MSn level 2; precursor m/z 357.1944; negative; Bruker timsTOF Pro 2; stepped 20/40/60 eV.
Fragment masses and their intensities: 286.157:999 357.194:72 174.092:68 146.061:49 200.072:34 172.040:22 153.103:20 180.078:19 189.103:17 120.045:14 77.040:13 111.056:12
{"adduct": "[M-H]-", "formula": "C19H26N4O3", "smiles": "CCNC(=O)N1CCC(NC(=O)C2CCCN2C(=O)c2ccccc2)C1"}
